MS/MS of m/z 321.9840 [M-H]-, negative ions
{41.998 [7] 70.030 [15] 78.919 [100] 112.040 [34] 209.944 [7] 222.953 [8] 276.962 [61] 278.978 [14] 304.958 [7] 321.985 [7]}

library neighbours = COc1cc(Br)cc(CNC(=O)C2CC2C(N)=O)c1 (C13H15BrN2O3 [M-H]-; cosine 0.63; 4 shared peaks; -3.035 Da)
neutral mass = 322.9906
formula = C12H10BrN3O3
fragments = 304.958 C12H6BrN2O3-; 278.978 C11H8BrN2O2-; 276.962 C11H6BrN2O2-; 222.953 C8H4BrN2O-; 112.040 C5H6NO2-; 78.919 Br-; 70.030 C3H4NO-; 41.998 CNO-
neutral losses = H3N (ammonia) to 304.958; CHNO (isocyanic acid) to 278.978; CH3NO (formamide (or NH3 + CO)) to 276.962
smiles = O=C1CCC(N2Cc3cc(Br)cnc3C2=O)C(=O)N1
name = 3-(3-bromo-7-oxo-5,7-dihydro-6H-pyrrolo[3,4-b]pyridin-6-yl)piperidine-2,6-dione
instrument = Orbitrap ID-X
collision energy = NCE 45%
